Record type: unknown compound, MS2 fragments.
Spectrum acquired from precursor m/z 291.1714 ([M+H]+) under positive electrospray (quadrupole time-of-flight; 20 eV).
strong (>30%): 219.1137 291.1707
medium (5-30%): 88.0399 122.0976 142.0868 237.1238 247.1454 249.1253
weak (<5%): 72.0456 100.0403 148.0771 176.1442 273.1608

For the [M+H]+ case the neutral comes to 291.1714 - 1.0073 = 290.1641 Da.
Mass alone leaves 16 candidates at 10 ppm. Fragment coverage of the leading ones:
C9H22N8OS +1.4 ppm, 83%
C16H22N2O3 +3.7 ppm, 100%
C11H23ClN6O +6.7 ppm, 83%
C10H23N6O2P +7.3 ppm, 98%
C9H19FN8O2 +9.0 ppm, 100%
Result: C16H22N2O3 (+3.7 ppm, RDBE 7). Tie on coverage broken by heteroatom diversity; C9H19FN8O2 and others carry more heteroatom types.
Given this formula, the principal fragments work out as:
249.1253 C13H17N2O3+, loss of C3H6
247.1454 C14H19N2O2+, loss of C2H4O
237.1238 C12H17N2O3+, loss of C4H6
219.1137 C12H15N2O2+, loss of C4H8O
148.0771 C9H10NO+, loss of C7H13NO2
142.0868 C7H12NO2+, loss of C9H11NO
122.0976 C8H12N+, loss of C8H11NO3
100.0403 C4H6NO2+, loss of C12H17NO
88.0399 C3H6NO2+, loss of C13H17NO
Substructures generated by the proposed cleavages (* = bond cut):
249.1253 *COCCN(*)C(=O)C(=O)Nc1cccc(C)c1C
237.1238 *OCCN(*)C(=O)C(=O)Nc1cccc(C)c1C
148.0771 *C(=O)Nc1cccc(C)c1C
142.0868 *C(=O)N1CCOCCC1C
Candidate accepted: Cc1cccc(NC(=O)C(=O)N2CCOCCC2C)c1C, C16H22N2O3.
